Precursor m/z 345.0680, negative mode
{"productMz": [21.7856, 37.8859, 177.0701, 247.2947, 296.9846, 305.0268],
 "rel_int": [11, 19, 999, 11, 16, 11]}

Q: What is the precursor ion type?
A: [M-H]-
Q: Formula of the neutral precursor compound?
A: C14H19ClN2O4S
Q: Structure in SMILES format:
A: Cc1c(Cl)cc(C(=O)O)cc1S(=O)(=O)NCC1CCN(C)C1
Q: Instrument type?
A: Bruker timsTOF Pro 2
Q: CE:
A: 40 eV
Q: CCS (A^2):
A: 187.2
